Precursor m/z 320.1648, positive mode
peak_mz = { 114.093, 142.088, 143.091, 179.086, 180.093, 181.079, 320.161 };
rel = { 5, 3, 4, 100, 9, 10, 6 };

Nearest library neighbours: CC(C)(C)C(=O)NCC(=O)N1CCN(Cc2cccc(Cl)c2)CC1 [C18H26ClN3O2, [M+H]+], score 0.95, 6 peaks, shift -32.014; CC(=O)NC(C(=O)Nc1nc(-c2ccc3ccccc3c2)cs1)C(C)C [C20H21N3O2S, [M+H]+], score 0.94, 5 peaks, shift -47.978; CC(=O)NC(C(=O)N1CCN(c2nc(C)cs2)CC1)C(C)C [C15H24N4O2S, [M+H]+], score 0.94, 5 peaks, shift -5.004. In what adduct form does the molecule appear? [M+H]+. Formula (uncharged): C13H25N3O4S. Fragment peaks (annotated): 179.086 C6H15N2O2S+; 142.088 C7H12NO2+; 114.093 C6H12NO+. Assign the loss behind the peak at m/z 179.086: C7H11NO2. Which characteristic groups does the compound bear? amide; sulfonamide. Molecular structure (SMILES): C(C)(=O)NC(C(=O)N1CCCN(S(C)(=O)=O)CC1)C(C)C. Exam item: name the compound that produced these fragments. N-[1-(4-methanesulfonyl-1,4-diazepan-1-yl)-3-methyl-1-oxobutan-2-yl]acetamide. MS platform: Bruker timsTOF Pro 2. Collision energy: 20 eV. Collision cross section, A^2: 163.5.
